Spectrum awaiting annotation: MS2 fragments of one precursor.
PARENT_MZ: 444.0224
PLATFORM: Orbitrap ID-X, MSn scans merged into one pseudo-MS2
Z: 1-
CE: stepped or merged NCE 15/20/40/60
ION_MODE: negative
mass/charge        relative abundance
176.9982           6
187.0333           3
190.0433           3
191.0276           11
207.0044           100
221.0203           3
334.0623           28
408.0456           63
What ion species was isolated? [M+Cl]-
Formula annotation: C18H14F3N3OS2
Propose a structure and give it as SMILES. O=C(CSc1ncnc2sc3c(c12)CCC3)Nc1cccc(C(F)(F)F)c1
